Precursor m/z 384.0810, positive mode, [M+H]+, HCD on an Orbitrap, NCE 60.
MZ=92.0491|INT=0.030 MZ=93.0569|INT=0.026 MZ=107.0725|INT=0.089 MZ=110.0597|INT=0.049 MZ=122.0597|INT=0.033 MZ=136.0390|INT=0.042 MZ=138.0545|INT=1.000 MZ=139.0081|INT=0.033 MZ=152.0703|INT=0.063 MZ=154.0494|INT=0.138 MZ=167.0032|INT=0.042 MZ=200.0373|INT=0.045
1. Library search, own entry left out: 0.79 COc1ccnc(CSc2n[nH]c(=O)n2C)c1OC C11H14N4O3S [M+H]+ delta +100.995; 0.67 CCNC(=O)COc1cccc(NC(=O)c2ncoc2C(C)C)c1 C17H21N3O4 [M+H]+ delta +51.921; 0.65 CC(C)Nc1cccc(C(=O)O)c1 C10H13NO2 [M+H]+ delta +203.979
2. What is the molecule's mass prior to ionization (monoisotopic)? 383.0751
3. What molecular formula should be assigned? C16H15F2N3O4S
4. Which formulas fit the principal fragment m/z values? 200.0373 C8H10NO3S+; 152.0703 C8H10NO2+; 138.0545 C7H8NO2+; 110.0597 C6H8NO+; 107.0725 C7H9N+
5. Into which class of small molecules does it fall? Benzimidazoles / Sulfinylbenzimidazoles
6. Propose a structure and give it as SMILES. COc1ccnc(C[S+]([O-])c2nc3ccc(OC(F)F)cc3[nH]2)c1OC
7. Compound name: pantoprazole
